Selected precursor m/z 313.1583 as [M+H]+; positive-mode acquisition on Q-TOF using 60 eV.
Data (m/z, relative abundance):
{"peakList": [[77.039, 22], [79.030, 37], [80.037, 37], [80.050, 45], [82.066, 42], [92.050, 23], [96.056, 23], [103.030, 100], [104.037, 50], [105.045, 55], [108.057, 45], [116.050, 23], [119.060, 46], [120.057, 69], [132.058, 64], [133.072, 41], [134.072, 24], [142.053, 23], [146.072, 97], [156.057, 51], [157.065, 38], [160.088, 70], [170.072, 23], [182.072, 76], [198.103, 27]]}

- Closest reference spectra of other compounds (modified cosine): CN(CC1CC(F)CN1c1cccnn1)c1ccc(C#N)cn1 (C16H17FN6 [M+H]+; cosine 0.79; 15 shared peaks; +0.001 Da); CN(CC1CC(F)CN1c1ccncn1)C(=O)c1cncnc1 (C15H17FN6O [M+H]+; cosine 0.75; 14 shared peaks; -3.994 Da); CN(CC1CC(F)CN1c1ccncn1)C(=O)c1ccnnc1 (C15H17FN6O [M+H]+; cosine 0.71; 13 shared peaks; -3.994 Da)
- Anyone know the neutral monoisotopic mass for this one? 312.1499
- Which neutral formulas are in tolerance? C13H18F2N6O (0.0 ppm), C12H25FN2O4S (-2.8 ppm), C10H25ClN6OS (+3.6 ppm), C16H17FN6 (+3.7 ppm), C17H25ClO3 (+5.8 ppm); 36 CHNOPSFCl formulas within 10 ppm
- What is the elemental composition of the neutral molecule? C16H17FN6
- Can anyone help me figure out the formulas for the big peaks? 182.072 C11H8N3+, 146.072 C8H8N3+, 103.030 C6H3N2+
- Identify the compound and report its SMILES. c1cncnc1N1CC(F)CC1CN(C)c1ccc(C#N)cn1
